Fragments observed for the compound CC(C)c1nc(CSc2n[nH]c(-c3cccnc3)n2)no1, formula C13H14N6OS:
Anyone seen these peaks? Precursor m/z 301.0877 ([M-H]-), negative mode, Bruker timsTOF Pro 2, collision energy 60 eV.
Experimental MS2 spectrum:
- LOW ABUNDANCE, <5%: 117.046; 177.020
- LESS ABUNDANT, 5-30%: 68.001; 103.032; 120.999; 177.023
- ABUNDANT, >30%: 111.056; 145.051
